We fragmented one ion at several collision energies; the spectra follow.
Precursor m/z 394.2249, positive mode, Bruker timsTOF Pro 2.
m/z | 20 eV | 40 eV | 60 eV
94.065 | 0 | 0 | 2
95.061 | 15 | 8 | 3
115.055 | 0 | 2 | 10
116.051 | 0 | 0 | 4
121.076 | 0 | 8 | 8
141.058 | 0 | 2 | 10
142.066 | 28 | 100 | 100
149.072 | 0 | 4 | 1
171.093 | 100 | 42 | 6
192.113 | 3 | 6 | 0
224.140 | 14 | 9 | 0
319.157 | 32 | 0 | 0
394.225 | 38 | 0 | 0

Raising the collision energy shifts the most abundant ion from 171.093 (C11H11N2+) to 142.066 (C10H8N+).
1. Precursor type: [M+H]+
2. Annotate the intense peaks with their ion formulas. 319.157 C19H19N4O+, 224.140 C11H18N3O2+, 171.093 C11H11N2+, 142.066 C10H8N+, 95.061 C5H7N2+
3. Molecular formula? C22H27N5O2
4. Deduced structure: COCCN1C(=O)CC(CNCc2ccc3ncccc3c2)C1c1cnn(C)c1
